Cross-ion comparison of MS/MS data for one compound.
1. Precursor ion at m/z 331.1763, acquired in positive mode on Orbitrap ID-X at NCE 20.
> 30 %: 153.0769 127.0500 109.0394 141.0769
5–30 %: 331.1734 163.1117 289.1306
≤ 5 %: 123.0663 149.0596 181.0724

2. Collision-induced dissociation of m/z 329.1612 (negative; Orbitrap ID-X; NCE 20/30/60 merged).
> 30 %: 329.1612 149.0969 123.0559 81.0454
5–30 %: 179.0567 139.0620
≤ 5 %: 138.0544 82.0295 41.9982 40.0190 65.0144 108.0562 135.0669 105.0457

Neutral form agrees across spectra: 330.1690 from 331.1763 as [M+H]+; 330.1685 from 329.1612 as [M-H]-.
- Determine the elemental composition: C17H22N4O3
- Note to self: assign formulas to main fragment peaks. from the [M+H]+ precursor, 163.1117 C11H15O+, 153.0769 C6H9N4O+, 141.0769 C5H9N4O+, 123.0663 C5H7N4+, 109.0394 C5H5N2O+
- Proposed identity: N'-[(2-isopropyl-5-methylphenoxy)acetyl]-3-methyl-1H-pyrazole-5-carbohydrazide
- 2D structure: Cc1ccc(C(C)C)c(OCC(=O)NNC(=O)c2cc(C)[nH]n2)c1
